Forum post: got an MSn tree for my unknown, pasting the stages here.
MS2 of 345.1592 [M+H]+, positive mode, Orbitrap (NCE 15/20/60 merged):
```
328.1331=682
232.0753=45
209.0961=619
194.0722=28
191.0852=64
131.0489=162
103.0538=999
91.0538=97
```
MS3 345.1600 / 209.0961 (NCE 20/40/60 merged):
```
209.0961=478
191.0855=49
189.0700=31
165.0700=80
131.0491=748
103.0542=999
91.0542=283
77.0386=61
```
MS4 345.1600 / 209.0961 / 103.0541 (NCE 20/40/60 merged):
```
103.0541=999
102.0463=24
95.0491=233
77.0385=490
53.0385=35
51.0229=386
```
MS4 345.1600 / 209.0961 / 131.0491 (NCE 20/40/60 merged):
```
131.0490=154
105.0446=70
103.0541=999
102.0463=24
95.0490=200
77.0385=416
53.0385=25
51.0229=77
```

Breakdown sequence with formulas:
C22H21N2O2+, minus C7H8N2O gives C15H13O+, minus C7H6O gives C8H7+
C22H21N2O2+, minus C7H8N2O gives C15H13O+, minus C6H6 gives C9H7O+
formula	C22H20N2O2
smiles	NC(=O)c1ccccc1NC(=O)c1ccccc1CCc1ccccc1
